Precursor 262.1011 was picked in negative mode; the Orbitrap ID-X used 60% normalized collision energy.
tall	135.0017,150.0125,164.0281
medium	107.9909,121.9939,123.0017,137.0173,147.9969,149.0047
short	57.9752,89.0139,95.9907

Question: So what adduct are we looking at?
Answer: [M-H]-
Question: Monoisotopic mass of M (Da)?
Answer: 263.1092
Question: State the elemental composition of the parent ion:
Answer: C13H16N3OS-
Question: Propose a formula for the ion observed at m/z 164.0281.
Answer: C7H6N3S-
Question: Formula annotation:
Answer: C13H17N3OS
Question: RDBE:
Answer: 7
Question: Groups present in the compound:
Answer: alcohol; thiophene; pyrimidine
Question: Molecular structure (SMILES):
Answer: C1CCCCC1(O)CNc1ncnc2sccc12
